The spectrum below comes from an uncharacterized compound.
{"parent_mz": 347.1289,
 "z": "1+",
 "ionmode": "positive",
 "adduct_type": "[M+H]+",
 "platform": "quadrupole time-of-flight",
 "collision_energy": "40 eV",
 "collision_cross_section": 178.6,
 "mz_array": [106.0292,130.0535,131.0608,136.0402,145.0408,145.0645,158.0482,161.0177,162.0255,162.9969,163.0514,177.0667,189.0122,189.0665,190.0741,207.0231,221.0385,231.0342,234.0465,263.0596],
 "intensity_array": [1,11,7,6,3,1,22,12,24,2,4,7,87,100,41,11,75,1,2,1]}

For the [M+H]+ case the neutral comes to 347.1289 - 1.0073 = 346.1216 Da.
87 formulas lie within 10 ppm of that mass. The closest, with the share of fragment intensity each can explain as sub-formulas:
C10H21F2N4O5P -0.4 ppm, 95%
C15H18N6O2S +1.2 ppm, 100%
C14H20ClFN4O3 +2.4 ppm, 97%
C12H22ClF3N4S +3.0 ppm, 91%
C10H19ClN10S +3.7 ppm, 94%
Assigned: C15H18N6O2S; ppm error +1.2; rings + double bonds 10.
My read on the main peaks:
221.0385 C10H9N2O2S+, loss of C5H10N4
207.0231 C9H7N2O2S+, loss of C6H12N4
189.0665 C10H9N2O2+, loss of C5H10N4S
189.0122 C9H5N2OS+, loss of C6H14N4O
177.0667 C9H9N2O2+, loss of C6H10N4S
162.0255 C8H6N2S+, loss of C7H13N4O2
161.0177 C8H5N2S+, loss of C7H14N4O2
131.0608 C8H7N2+, loss of C7H12N4O2S
130.0535 C8H6N2+, loss of C7H13N4O2S
Possible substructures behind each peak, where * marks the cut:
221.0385 *SCc1cn2cccc(C(=O)OC)c2n1
207.0231 *OC(=O)c1cccn2cc(CS*)nc12
189.0665 *Cc1cn2cccc(C(=O)OC)c2n1
189.0122 *SCc1cn2cccc(C(*)=O)c2n1
Answer: C15H18N6O2S, COC(=O)c1cccn2cc(CSc3nnnn3C(C)(C)C)nc12
